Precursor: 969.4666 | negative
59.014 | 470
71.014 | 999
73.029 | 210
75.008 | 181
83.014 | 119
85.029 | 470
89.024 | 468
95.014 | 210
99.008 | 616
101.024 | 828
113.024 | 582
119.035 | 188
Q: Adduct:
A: [M-H]-
Q: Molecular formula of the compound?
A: C48H74O20
Q: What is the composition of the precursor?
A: C48H73O20-
Q: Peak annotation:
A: 101.024 C4H5O3-, 99.008 C4H3O3-, 71.014 C3H3O2-
Q: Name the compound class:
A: Lipids and lipid-like molecules > Prenol lipids > Terpene glycosides
Q: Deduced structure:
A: CC1(C)CC2C3=CCC4C5(C)CCC(OC6OC(C(=O)O)C(O)C(O)C6OC6OC(CO)C(O)C(O)C6O)C(C)(C)C5CCC4(C)C3(C)C=CC2(C(=O)O)CC1OC1OC(CO)C(O)C(O)C1O
Q: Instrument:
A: Orbitrap ID-X
Q: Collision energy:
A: NCE 45%
